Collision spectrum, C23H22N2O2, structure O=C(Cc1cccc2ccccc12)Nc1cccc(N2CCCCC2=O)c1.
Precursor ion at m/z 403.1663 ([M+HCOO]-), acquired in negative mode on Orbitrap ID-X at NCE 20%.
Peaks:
strong (>30%): 44.9976 141.0704 [C11H9-] 357.1608 [C23H21N2O2-]
